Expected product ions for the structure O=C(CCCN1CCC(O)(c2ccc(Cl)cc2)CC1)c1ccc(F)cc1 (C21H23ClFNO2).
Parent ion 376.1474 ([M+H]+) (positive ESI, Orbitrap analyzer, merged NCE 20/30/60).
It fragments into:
376.148 15 C21H24ClFNO2+
358.137 3 C21H22ClFNO+
165.071 89 C10H10FO+
123.024 100 C7H4FO+
